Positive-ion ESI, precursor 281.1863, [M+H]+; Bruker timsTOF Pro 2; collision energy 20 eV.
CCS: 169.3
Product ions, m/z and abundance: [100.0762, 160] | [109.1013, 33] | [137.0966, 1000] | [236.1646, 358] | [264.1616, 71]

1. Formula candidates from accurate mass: C15H24N2O3 (+1.2 ppm), C8H24N8OS (-1.3 ppm), C9H25N6O2P (+4.9 ppm), C15H27ClF2 (+7.5 ppm); 13 CHNOPSFCl formulas within 10 ppm
2. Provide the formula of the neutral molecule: C15H24N2O3
3. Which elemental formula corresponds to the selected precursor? C15H25N2O3+
4. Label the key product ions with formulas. 264.1616 C15H22NO3+; 236.1646 C14H22NO2+; 137.0966 C9H13O+; 109.1013 C8H13+; 100.0762 C5H10NO+
5. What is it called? (2S,4S)-4-methoxy-1-[2-(4-methylcyclohexylidene)acetyl]pyrrolidine-2-carboxamide
6. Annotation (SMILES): COC1CC(C(N)=O)N(C(=O)C=C2CCC(C)CC2)C1
